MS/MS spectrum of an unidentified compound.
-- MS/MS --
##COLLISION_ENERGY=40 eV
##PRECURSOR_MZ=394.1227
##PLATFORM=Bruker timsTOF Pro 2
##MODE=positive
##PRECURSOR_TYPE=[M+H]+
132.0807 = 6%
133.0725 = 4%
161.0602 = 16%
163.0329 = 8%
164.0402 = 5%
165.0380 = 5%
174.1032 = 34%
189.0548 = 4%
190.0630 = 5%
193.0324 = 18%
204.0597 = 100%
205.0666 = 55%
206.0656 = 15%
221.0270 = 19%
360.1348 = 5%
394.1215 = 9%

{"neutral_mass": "393.1147", "precursor_ion": "C21H20N3O3S+", "fragments": "221.0270 C11H9O3S+; 204.0597 C10H10N3S+; 174.1032 C10H12N3+", "formula": "C21H19N3O3S", "rdbe": "14", "groups": "methoxy; thioether; benzene ring", "smiles": "COc1ccc2c(CSc3nnc(C)n3-c3ccc(C)cc3)cc(=O)oc2c1", "name": "7-methoxy-4-({[5-methyl-4-(4-methylphenyl)-4H-1,2,4-triazol-3-yl]sulfanyl}methyl)-2H-chromen-2-one"}
